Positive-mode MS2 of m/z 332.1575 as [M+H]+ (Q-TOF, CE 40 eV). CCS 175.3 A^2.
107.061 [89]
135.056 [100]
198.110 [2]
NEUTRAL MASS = 331.1496
CANDIDATE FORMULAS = C18H19F2N3O (+1.8 ppm), C13H19F6N3 (+5.8 ppm), C11H22N7O3P (-5.9 ppm), C11H25NO10 (+7.2 ppm); 42 CHNOPSFCl formulas within 10 ppm
FORMULA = C18H19F2N3O
GROUPS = amide; benzene ring; piperidine; pyrimidine; aryl fluoride
SMILES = C(=O)(CCc1ncccn1)N1CCCCC1c1ccc(F)cc1F
